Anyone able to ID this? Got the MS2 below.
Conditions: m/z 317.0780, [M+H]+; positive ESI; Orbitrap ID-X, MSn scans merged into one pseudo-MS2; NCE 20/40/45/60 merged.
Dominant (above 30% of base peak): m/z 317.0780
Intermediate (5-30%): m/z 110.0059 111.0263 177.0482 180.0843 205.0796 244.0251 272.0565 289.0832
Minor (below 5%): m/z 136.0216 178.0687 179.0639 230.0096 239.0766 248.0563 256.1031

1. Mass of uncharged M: 316.0704
2. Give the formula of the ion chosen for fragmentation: C16H17N2OS2+
3. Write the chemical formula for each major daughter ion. 272.0565 C15H14NS2+; 205.0796 C11H13N2S+; 180.0843 C10H14NS+; 177.0482 C9H9N2S+; 111.0263 C6H7S+
4. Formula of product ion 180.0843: C10H14NS+
5. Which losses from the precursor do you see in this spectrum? CH3NO (formamide (or NH3 + CO)) to 272.0565
6. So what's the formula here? C16H16N2OS2
7. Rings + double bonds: 10
8. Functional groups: lactam, thiophene
9. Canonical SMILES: CC1N=C(c2cccs2)c2c(sc3c2CCCC3)NC1=O
10. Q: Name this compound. 12-methyl-14-(thiophen-2-yl)-8-thia-10,13-diazatricyclo[7.5.0.0,2,7]tetradeca-1(9),2(7),13-trien-11-one
